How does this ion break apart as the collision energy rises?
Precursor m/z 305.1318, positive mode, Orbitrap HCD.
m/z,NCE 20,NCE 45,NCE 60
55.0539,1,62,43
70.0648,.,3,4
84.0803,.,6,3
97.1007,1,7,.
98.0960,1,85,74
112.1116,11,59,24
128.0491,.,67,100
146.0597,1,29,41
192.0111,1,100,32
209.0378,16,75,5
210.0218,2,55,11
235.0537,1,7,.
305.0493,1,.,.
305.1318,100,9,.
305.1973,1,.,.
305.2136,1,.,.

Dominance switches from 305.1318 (C16H21N2O2S+) to 128.0491 (C9H6N+) across the collision energy range.
1. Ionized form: [M+H]+
2. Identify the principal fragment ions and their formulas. 209.0378 C9H9N2O2S+; 192.0111 C9H6NO2S+; 128.0491 C9H6N+; 112.1116 C7H14N+; 98.0960 C6H12N+; 55.0539 C4H7+
3. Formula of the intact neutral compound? C16H20N2O2S
4. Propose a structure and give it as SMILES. CC1CCCC(C)N1S(=O)(=O)c1cccc2cccnc12
